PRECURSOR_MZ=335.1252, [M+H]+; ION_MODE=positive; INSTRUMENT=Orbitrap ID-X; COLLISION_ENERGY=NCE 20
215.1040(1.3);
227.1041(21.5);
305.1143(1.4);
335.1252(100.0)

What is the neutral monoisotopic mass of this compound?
334.1178
Which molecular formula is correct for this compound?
C17H14N6O2
Assign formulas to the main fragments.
227.1041 C11H11N6+
In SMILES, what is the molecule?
Cn1nccc1-c1ccnc2nc(C3COc4ccccc4O3)nn12
